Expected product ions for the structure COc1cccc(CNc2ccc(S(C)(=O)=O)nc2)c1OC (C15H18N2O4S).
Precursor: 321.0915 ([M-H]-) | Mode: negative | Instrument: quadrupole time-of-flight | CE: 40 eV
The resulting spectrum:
78.9867, 52% (CH3O2S-);
134.0252, 29%;
156.0122, 55% (C6H6NO2S-);
171.0235, 43% (C6H7N2O2S-);
212.0588, 100%;
228.0532, 34%;
243.0772, 31%;
291.0437, 79% (C13H11N2O4S-)
